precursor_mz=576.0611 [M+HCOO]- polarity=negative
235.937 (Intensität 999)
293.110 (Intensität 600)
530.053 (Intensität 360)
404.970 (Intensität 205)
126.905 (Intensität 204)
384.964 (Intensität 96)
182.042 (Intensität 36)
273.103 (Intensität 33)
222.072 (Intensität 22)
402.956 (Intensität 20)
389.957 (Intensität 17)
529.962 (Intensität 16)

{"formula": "C21H21F3IN3O2", "class": "Benzene and substituted derivatives / Benzoic acids and derivatives", "smiles": "O=C(c1ccc(F)c(F)c1Nc1ccc(I)cc1F)N1CC(O)(C2CCCCN2)C1", "name": "Cobimetinib", "instrument": "Orbitrap ID-X", "collision_energy": "NCE 20%"}
